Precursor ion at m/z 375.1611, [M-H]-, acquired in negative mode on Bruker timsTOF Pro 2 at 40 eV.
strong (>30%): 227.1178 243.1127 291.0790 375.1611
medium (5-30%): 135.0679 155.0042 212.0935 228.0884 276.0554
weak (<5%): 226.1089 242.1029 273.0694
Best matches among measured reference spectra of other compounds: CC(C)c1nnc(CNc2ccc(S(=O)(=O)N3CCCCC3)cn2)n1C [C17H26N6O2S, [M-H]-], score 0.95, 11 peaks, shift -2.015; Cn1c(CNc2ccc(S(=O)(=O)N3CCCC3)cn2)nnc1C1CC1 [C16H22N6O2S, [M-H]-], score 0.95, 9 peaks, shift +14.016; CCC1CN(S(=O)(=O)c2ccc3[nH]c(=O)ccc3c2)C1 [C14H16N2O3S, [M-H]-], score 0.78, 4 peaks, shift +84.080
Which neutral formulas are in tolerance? C17H24N6O2S (+0.6 ppm), C14H22F2N6O4 (+3.5 ppm), C17H26F6S (+6.5 ppm), C13H26F2N2O8 (+7.1 ppm), C14H25ClF4N4O (+8.2 ppm); 94 CHNOPSFCl formulas within 10 ppm
Molecular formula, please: C17H24N6O2S
Annotated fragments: 291.0790 C12H13N5O2S-; 276.0554 C11H10N5O2S-; 212.0935 C11H10N5-
Detected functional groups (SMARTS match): sulfonamide, pyridine, piperidine
Structure, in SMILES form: N(Cc1nnc(C2CC2)n1C)c1ccc(S(=O)(=O)N2CCCCC2)cn1
Substance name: N-[(5-cyclopropyl-4-methyl-4H-1,2,4-triazol-3-yl)methyl]-5-(piperidine-1-sulfonyl)pyridin-2-amine
